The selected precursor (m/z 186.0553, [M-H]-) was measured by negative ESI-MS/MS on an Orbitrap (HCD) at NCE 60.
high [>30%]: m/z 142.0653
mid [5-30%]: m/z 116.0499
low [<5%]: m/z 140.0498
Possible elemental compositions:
C6H10ClN5 (+0.6 ppm), C6H9F4NO (+2.9 ppm), C11H9NO2 (-4.0 ppm)
MolecularFormula:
C11H9NO2
Parent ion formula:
C11H8NO2-
Which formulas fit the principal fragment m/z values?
142.0653 C10H8N-, 140.0498 C10H6N-, 116.0499 C8H6N-
What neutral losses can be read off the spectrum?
CO2 (carbon dioxide) to 142.0653, CH2O2 (formic acid (or H2O + CO)) to 140.0498
Inferred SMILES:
O=C(O)C=Cc1c[nH]c2ccccc12
Compound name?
3-Indoleacrylic acid
Which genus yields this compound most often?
Chondria
